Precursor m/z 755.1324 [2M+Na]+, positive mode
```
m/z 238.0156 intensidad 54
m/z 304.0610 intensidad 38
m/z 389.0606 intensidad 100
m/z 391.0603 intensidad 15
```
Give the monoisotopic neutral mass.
366.0708
MolecularFormula:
C16H18N2O4S2
Write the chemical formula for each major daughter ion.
304.0610 C13H15NNaO4S+
Functional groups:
sulfonamide; benzene ring; thiazole
Translate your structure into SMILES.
c12cc(S(=O)(=O)NC3(c4nccs4)CCCC3)ccc1OCCO2
Which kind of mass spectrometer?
Bruker timsTOF Pro 2
Energy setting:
60 eV
CCS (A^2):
265.6
